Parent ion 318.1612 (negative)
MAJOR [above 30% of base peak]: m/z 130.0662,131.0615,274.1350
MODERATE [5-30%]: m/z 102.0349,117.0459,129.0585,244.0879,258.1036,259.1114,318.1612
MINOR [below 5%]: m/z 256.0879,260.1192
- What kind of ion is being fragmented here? [M-H]-
- Which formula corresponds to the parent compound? C20H21N3O
- Annotated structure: Cc1[nH]c2ccccc2c1Cc1nc2ccccc2n1CC(C)O
- MS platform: Orbitrap ID-X, MSn scans merged into one pseudo-MS2
- Energy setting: stepped or merged NCE 20/30/40/60
